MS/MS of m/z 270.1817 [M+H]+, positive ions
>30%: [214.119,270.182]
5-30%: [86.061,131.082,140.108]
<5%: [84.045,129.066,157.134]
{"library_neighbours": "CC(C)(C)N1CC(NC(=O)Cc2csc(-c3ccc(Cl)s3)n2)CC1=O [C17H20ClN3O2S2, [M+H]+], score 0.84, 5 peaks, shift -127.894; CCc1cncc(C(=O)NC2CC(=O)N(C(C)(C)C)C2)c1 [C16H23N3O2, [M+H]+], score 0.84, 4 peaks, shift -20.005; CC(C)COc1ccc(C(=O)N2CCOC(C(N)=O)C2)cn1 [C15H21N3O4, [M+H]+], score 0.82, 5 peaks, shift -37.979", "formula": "C13H23N3O3", "precursor_ion": "C13H24N3O3+", "smiles": "CC(C)(C)N1CC(NC(=O)C2CC(O)CN2)CC1=O", "instrument": "Bruker timsTOF Pro 2", "collision_energy": "20 eV", "ccs": "164.3"}
